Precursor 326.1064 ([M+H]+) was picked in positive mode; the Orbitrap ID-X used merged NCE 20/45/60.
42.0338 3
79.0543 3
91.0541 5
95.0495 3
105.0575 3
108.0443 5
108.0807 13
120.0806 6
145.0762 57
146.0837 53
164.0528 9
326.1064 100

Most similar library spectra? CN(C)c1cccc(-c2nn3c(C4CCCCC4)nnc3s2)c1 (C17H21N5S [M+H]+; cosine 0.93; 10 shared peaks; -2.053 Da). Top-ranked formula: C16H15N5OS. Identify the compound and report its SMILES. Cc1occc1-c1nnc2sc(-c3cccc(N(C)C)c3)nn12.
